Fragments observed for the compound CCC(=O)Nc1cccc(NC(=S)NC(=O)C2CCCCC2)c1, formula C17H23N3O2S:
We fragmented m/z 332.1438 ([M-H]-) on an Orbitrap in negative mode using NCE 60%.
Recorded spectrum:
41.998 (93), 57.975 (954), 107.061 (34), 126.092 (335), 132.056 (260), 149.017 (390), 151.087 (376), 158.035 (552), 188.082 (999), 205.043 (572), 273.160 (40)
